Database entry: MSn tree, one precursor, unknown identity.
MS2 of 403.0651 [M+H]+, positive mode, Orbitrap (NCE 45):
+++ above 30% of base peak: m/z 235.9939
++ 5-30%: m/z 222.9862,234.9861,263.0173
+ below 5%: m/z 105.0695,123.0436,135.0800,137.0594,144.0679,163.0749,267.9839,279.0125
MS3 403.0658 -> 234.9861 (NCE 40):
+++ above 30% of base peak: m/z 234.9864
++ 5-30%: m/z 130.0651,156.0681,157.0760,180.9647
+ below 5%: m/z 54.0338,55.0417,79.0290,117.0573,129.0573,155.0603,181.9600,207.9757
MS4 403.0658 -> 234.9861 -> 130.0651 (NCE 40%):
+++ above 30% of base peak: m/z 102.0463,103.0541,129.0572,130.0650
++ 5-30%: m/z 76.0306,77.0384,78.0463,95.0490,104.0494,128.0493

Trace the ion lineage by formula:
C19H20BrN2O3+ -(C9H12O3)-> C10H8BrN2+
Deduce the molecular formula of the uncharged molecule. C19H19BrN2O3. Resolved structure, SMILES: COc1ccc(OCC(O)Cn2cnc(-c3ccc(Br)cc3)c2)cc1. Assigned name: 1-[4-(4-Bromo-phenyl)-imidazol-1-yl]-3-(4-methoxy-phenoxy)-propan-2-ol.
